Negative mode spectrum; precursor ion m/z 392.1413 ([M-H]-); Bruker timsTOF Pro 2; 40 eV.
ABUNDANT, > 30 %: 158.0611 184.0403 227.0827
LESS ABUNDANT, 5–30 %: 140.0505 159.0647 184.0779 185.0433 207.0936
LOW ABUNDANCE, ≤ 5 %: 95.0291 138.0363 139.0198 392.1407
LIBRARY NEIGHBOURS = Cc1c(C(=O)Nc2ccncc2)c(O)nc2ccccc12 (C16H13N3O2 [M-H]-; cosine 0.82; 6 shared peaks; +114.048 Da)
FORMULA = C22H20FN3O3
SMILES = Cc1c(C(=O)N2CCN(C(=O)c3ccc(F)cc3)CC2)c(O)nc2ccccc12
